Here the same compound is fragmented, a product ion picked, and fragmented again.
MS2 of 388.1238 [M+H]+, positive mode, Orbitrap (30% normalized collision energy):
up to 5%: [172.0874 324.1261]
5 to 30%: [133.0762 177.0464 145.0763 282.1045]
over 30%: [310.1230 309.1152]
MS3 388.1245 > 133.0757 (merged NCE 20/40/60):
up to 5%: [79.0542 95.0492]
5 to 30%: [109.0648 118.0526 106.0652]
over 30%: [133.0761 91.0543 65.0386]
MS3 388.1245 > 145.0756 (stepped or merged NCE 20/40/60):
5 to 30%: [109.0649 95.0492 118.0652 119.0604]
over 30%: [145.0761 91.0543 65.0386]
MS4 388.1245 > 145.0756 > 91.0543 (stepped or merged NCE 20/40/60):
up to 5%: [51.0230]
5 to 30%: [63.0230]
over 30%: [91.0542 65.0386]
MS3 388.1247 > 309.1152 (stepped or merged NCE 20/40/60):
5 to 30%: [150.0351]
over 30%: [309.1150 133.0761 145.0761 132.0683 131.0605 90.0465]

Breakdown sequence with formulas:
C18H19FN5O2S+ -(CH5NOS)-> C17H14FN4O+
Q: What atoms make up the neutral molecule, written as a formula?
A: C18H18FN5O2S
Q: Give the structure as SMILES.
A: COc1cc(F)ccc1-c1ncnc(Nc2cccc(CS(C)(=N)=O)c2)n1
Q: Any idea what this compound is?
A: Atuveciclib
